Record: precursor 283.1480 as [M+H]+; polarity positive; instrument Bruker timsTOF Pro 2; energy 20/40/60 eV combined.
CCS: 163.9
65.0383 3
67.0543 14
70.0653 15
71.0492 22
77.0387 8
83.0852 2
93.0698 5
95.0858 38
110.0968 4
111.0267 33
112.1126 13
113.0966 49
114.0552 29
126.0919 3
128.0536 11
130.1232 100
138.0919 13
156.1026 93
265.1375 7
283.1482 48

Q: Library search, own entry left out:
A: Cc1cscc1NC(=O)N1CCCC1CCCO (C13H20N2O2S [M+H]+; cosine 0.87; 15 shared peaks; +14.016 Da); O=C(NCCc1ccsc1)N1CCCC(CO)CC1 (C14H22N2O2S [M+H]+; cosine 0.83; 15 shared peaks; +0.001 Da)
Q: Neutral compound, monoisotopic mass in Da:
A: 282.1402
Q: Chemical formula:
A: C14H22N2O2S
Q: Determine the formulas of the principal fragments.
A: 156.1026 C8H14NO2+; 130.1232 C7H16NO+; 114.0552 C5H8NO2+; 113.0966 C7H13O+; 111.0267 C6H7S+; 95.0858 C7H11+; 71.0492 C4H7O+; 70.0653 C4H8N+
Q: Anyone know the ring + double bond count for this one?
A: 5
Q: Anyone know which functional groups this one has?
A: alcohol; urea; pyrrolidine; thiophene
Q: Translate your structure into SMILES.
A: O=C(NCCc1cccs1)N1CCCC1CCCO
Q: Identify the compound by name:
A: 2-(3-hydroxypropyl)-N-[2-(thiophen-2-yl)ethyl]pyrrolidine-1-carboxamide
